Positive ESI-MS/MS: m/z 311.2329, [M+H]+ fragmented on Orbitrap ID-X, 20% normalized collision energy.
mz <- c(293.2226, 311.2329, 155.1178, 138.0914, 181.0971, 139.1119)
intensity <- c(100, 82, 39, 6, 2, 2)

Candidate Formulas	C17H30N2O3 (-0.1 ppm), C15H32F2N2S (+0.6 ppm), C10H30N8OS (-2.3 ppm), C11H31N6O2P (+3.3 ppm), C14H31FN2O4 (-3.7 ppm); 7 CHNOPSFCl formulas within 5 ppm
Formula	C17H30N2O3
Precursor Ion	C17H31N2O3+
Neutral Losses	H2O (water) to 293.2226
Name	N'-(5,5-dimethyl-3-oxocyclohex-1-en-1-yl)-4-hydroxynonanehydrazide
Smiles	CCCCCC(O)CCC(=O)NNC1=CC(=O)CC(C)(C)C1
